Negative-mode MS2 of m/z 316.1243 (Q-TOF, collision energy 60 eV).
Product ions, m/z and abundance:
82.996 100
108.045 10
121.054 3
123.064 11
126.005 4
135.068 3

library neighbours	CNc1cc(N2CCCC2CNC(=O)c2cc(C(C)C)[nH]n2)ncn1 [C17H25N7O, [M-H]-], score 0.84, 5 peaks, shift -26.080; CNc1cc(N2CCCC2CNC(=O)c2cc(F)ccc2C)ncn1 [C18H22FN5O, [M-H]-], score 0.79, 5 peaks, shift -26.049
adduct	[M-H]-
neutral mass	317.1310
candidate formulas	C15H19N5OS (+1.7 ppm), C13H24N3O2PS (-3.5 ppm), C11H19N5O6 (-6.2 ppm), C12H23N5OS2 (-8.9 ppm), C8H24N5O4PS (+9.2 ppm); 40 CHNOPSFCl formulas within 10 ppm
formula	C15H19N5OS
groups	amide; pyrrolidine; thiophene; pyrimidine
smiles	CNc1cc(N2CCCC2CNC(=O)c2ccsc2)ncn1
